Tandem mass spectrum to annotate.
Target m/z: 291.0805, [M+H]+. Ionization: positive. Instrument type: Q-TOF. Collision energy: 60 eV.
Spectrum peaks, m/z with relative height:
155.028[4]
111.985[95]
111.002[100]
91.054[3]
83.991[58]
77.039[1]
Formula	C14H14N2O3S
Smiles	C1(CO)c2ccccc2OCCN1C(=O)c1cscn1
